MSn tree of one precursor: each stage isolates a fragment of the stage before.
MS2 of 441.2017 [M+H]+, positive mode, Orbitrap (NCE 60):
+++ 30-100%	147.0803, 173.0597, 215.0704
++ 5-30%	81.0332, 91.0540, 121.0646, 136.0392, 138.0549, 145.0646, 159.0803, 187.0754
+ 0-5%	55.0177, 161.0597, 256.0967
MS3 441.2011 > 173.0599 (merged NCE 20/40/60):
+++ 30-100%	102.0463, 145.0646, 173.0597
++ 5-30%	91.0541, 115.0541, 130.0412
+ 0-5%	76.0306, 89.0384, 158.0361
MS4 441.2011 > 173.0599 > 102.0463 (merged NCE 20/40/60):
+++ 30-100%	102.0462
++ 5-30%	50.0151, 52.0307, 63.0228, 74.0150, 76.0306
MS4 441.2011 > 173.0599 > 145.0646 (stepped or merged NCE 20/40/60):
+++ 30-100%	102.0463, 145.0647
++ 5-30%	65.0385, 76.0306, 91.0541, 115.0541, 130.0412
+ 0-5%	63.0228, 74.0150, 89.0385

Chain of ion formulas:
C24H29N2O6+ -(C13H20N2O4)-> C11H9O2+ -(C3H3O2)-> C8H6+
C24H29N2O6+ -(C13H20N2O4)-> C11H9O2+ -(CO)-> C10H9O+
formula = C24H28N2O6
smiles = COCCCNC(=O)C1CCC(=O)N(c2ccc3c(c2)OCO3)C1c1ccc(OC)cc1
name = 1-(2H-1,3-BENZODIOXOL-5-YL)-2-(4-METHOXYPHENYL)-N-(3-METHOXYPROPYL)-6-OXOPIPERIDINE-3-CARBOXAMIDE
